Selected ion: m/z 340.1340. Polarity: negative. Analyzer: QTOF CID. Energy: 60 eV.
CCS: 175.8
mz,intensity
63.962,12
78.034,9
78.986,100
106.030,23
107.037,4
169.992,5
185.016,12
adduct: [M-H]-
neutral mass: 341.1409
formula: C15H23N3O4S
groups: aniline nitrogen, sulfonamide, urea, benzene ring
smiles: CS(=O)(=O)Nc1ccc(OCCNC(=O)NC2CCCC2)cc1
name: 3-cyclopentyl-1-[2-(4-methanesulfonamidophenoxy)ethyl]urea
